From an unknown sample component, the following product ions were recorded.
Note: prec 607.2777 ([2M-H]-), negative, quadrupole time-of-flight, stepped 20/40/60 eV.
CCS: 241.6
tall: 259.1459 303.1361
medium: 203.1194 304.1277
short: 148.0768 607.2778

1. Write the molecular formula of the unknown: C16H20N2O4
2. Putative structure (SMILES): CCC(=O)Nc1cccc(C(=O)N2CC(C)C(C(=O)O)C2)c1
3. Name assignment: rac-(3R,4R)-4-methyl-1-(3-propanamidobenzoyl)pyrrolidine-3-carboxylic acid
